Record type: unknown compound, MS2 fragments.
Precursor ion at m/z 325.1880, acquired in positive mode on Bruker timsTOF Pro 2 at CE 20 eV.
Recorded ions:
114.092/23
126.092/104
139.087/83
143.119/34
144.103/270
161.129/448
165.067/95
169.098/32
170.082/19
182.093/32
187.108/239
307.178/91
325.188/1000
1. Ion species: [M+H]+
2. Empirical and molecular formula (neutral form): C15H24N4O4
3. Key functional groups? alcohol, methoxy, secondary amine, urea, pyridine, morpholine
4. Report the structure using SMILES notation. COc1ccc(NC(=O)NCC2(CO)COCC(C)N2)c(C)n1
